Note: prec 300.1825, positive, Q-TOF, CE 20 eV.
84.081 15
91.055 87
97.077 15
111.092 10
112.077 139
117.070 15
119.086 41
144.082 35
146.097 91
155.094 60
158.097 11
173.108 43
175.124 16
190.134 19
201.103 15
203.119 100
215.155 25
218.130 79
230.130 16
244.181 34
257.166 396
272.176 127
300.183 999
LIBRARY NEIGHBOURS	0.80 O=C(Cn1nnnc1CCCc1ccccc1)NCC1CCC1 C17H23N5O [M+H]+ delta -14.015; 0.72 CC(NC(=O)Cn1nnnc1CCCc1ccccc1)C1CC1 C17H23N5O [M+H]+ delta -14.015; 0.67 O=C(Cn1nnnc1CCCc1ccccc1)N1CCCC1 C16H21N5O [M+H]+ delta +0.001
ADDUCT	[M+H]+
CANDIDATE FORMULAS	C8H23ClFN9 (+1.1 ppm), C16H21N5O (+2.0 ppm), C16H29NS2 (+3.6 ppm), C10H23F2N5O3 (-5.6 ppm); 17 CHNOPSFCl formulas within 10 ppm
FORMULA	C16H21N5O
FRAGMENTS	155.094 C6H11N4O+; 112.077 C6H10NO+; 91.055 C7H7+
DIAGNOSTIC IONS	91.055 = benzyl/tropylium
RDBE	9
SMILES	O=C(Cn1nnnc1CCCc1ccccc1)NCC1CC1
NAME	N-(cyclopropylmethyl)-2-[5-(3-phenylpropyl)-1H-1,2,3,4-tetrazol-1-yl]acetamide
